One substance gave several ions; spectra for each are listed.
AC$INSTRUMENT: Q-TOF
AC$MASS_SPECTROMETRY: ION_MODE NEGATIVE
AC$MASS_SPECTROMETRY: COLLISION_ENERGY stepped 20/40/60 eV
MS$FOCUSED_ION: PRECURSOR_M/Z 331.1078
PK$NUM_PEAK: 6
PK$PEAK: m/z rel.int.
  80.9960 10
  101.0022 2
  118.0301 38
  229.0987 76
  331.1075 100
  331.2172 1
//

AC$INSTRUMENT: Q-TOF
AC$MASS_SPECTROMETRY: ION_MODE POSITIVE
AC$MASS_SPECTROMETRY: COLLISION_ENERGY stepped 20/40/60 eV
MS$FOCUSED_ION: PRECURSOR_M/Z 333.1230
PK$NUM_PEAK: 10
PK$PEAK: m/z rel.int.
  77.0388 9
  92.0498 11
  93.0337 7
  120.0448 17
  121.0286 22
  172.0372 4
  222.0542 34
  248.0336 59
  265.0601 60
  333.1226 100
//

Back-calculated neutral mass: 332.1151 from 331.1078 as [M-H]-, 332.1157 from 333.1230 as [M+H]+.
What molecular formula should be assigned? C15H16F4N2O2. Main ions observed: from the [M-H]- precursor, 229.0987 C13H13N2O2-, 118.0301 C7H4NO-, 80.9960 C2F3-. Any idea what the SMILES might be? O=C(NC1CCCC1)c1ccc(NC(=O)C(F)C(F)(F)F)cc1.
